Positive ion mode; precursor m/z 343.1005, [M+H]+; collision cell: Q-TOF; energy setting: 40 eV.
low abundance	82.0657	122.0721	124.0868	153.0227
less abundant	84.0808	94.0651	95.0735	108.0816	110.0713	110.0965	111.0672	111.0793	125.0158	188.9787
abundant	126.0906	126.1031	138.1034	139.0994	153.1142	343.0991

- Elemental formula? C14H19ClN4O2S
- SMILES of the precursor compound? Cc1ccc(Cl)c(S(=O)(=O)NCc2nnc(C(C)C)n2C)c1
